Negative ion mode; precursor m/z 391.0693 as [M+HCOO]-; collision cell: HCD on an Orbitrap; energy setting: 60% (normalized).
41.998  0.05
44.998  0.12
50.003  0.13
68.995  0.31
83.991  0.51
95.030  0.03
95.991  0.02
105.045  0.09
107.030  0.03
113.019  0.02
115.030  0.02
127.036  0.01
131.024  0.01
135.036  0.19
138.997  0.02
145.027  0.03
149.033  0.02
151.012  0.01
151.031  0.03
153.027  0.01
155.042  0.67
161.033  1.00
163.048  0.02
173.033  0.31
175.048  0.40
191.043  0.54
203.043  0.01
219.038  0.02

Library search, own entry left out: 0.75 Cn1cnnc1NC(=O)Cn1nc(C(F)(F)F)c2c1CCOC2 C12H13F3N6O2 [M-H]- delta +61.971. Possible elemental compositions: C13H13F3N4O2S (-0.1 ppm), C15H19FO4S2 (+0.6 ppm), C9H17Cl2FN6O3 (-3.5 ppm), C12H17F3O6S (+3.8 ppm); 53 CHNOPSFCl formulas within 5 ppm. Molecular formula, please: C13H13F3N4O2S. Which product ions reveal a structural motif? 41.998 = cyanate. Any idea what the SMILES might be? n1(CC(=O)NCc2nccs2)nc(C(F)(F)F)c2c1CCOC2.
